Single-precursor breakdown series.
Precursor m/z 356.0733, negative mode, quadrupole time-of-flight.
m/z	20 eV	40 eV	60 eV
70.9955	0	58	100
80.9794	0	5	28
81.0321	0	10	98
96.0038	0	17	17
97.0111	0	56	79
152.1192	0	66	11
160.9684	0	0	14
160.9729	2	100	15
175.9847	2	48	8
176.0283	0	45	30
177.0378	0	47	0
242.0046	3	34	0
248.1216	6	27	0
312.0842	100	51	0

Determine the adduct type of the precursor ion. [M-H]-
Which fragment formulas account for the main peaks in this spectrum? 312.0842 C13H18N3O2S2-; 175.9847 C5H6NO2S2-; 160.9729 C5H5O2S2-; 152.1192 C8H14N3-; 97.0111 C5H5S-; 96.0038 C5H4S-; 80.9794 C4HS-
Q: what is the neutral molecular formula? C14H19N3O4S2
Structure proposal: Cc1cc(S(=O)(=O)Nc2ccn(CCC(C)C)n2)sc1C(=O)O
